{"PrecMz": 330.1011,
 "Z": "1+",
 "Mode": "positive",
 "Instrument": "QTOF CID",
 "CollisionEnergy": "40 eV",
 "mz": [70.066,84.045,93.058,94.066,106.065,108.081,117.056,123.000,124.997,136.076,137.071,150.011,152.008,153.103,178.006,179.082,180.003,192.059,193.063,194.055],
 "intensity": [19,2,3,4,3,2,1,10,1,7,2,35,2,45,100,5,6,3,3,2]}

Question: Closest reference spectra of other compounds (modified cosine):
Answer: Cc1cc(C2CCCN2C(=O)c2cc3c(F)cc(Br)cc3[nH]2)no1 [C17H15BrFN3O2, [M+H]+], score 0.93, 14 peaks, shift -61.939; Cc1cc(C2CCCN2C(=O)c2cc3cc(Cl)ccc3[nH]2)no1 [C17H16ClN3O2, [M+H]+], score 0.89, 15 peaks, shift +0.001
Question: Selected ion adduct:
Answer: [M+H]+
Question: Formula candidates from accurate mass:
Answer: C17H16ClN3O2 (+2.2 ppm), C9H13FN9O2P (+7.4 ppm), C11H23NO6S2 (-8.7 ppm), C14H17ClF5N (-9.6 ppm); 61 CHNOPSFCl formulas within 10 ppm
Question: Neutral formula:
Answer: C17H16ClN3O2
Question: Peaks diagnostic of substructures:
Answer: 70.066 = pyrrolinium (proline/pyrrolidine immonium)
Question: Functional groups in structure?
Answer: amide, benzene ring, indole, pyrrolidine, aryl chloride
Question: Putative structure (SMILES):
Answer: Cc1cc(C2CCCN2C(=O)c2[nH]c3ccccc3c2Cl)no1
